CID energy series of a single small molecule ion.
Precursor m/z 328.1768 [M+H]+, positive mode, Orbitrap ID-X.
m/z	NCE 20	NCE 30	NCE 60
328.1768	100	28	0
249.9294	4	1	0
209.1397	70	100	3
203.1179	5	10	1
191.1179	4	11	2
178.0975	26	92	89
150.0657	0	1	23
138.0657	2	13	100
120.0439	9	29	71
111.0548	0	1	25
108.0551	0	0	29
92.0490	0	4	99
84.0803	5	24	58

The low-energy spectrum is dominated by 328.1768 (C17H22N5O2+), the high-energy spectrum by 138.0657 (C6H8N3O+).
Q: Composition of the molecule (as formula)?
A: C17H21N5O2
Q: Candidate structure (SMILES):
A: COc1nccnc1N1CCC(N(C)C(=O)Cc2cccnc2)C1
